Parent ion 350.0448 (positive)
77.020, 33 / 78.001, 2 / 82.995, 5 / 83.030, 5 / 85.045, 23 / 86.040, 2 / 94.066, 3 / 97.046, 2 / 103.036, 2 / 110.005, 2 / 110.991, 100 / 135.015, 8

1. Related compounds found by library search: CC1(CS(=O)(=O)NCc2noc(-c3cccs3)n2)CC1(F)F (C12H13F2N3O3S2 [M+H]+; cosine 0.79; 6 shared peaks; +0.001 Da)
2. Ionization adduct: [M+H]+
3. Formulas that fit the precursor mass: C12H13F2N3O3S2 (+2.5 ppm), C10H15F3NO5PS (+4.2 ppm), C12H14ClFN3O4P (-5.5 ppm); 117 CHNOPSFCl formulas within 10 ppm
4. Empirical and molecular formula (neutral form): C12H13F2N3O3S2
5. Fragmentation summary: 135.015 C4H6FNOS+; 85.045 C5H6F+; 82.995 C4H3S+; 77.020 C3H3F2+
6. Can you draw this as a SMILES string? O=S(=O)(CCC1CC1(F)F)NCc1noc(-c2cccs2)n1
7. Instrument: Bruker timsTOF Pro 2
8. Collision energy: 60 eV
9. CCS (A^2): 171.6
